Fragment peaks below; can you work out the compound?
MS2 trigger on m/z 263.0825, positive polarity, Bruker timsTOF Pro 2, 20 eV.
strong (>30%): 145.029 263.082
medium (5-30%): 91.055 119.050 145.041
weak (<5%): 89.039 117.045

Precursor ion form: [M+H]+. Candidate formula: C16H10N2O2. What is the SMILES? c1c(C#N)cccc1NC(=O)c1cc2ccccc2o1.
